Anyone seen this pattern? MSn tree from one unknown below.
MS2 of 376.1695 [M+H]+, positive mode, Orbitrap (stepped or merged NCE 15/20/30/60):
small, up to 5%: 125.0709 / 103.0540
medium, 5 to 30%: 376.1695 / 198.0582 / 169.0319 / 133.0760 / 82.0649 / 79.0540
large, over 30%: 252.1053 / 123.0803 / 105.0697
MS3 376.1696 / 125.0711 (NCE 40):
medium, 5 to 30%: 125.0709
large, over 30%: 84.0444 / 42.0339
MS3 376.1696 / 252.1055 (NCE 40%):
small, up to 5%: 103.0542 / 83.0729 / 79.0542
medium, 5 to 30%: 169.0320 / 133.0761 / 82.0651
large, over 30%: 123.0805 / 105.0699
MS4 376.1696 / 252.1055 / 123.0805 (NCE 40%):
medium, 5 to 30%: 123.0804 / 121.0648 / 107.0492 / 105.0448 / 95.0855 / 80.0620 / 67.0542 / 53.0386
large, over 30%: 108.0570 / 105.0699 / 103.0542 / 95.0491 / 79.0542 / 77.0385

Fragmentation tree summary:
C19H26N3O3S+, minus C13H17NO2S gives C6H9N2O+
C19H26N3O3S+, minus C6H8N2O gives C13H18NO2S+
Q: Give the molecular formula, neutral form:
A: C19H25N3O3S
Q: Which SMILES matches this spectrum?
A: Cc1ccc(C)c(S(=O)(=O)N2CCCC(Oc3cc(C)nc(C)n3)C2)c1
